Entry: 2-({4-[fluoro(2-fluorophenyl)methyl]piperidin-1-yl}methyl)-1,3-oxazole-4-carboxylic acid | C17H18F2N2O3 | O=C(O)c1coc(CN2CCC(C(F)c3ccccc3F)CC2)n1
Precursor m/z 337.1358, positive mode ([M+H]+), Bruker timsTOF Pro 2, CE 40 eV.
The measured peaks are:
m/z:
224.1252, 204.1192, 175.0924, 161.0767, 150.0724, 135.0613, 109.0457, 88.0568
Relative:
100, 70, 4, 7, 7, 4, 15, 6
ann:
C13H16F2N+, -, -, C11H10F+, -, -, -, -
